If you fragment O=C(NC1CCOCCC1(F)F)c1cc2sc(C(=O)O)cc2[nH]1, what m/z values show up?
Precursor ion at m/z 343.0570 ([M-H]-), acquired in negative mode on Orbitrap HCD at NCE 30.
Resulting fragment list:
#mz  Int.  Annotation
41.998  55  CNO-
110.061  46  C6H8NO-
122.007  154  C6H4NS-
165.996  120
203.028  37
215.064  44
229.043  1000
231.059  39
241.044  145
259.054  996
273.033  356  C13H9N2O3S-
279.060  46  C13H12FN2O2S-
285.033  62  C14H9N2O3S-
303.044  953  C14H11N2O4S-
323.050  854  C14H12FN2O4S-
343.057  616  C14H13F2N2O4S-
